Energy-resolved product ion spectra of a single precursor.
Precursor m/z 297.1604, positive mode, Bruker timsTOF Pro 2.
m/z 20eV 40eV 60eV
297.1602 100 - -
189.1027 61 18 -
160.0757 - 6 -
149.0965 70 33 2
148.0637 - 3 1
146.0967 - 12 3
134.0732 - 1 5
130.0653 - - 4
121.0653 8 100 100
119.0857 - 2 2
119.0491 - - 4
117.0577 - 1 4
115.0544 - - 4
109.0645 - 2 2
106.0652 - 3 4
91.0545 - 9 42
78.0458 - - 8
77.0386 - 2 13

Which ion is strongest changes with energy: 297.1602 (C18H21N2O2+) at the low end, 121.0653 (C8H9O+) at the high end.
Question: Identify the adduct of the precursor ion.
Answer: [M+H]+
Question: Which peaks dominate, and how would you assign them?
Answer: 189.1027 C11H13N2O+; 149.0965 C10H13O+; 146.0967 C10H12N+; 121.0653 C8H9O+; 91.0545 C7H7+; 77.0386 C6H5+
Question: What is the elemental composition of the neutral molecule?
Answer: C18H20N2O2
Question: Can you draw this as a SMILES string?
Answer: CCC(Nc1ccc2c(c1)C(=O)NC2)c1ccc(OC)cc1
